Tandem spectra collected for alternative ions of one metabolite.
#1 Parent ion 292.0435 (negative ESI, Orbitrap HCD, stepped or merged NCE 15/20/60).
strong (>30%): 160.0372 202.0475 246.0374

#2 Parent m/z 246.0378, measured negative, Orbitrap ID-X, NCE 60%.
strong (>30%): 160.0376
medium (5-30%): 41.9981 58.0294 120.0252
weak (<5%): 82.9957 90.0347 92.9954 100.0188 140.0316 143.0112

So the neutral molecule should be 247.0453 from 292.0435 as [M+HCOO]-, 247.0451 from 246.0378 as [M-H]-.
Q: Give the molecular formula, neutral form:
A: C10H8F3NO3
Q: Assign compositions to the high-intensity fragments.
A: from the [M-H]- precursor, 160.0376 C7H5F3N-; 143.0112 C7H2F3-; 140.0316 C7H4F2N-; 58.0294 C2H4NO-; 41.9981 CNO-
Q: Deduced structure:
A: CC(=O)Nc1cc(C(=O)O)cc(C(F)(F)F)c1
